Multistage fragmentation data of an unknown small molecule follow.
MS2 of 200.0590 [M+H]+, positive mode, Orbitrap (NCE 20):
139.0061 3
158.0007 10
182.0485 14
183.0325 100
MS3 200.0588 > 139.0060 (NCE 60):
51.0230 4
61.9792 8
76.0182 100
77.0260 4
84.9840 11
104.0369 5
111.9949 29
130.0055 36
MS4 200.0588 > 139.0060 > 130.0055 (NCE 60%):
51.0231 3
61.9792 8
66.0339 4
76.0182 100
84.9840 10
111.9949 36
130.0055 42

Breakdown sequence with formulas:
C8H11ClN3O+ -(C2H7NO)-> C6H4ClN2+
FORMULA	C8H10ClN3O
SMILES	NCCNC(=O)c1ccc(Cl)cn1
NAME	Lazabemide
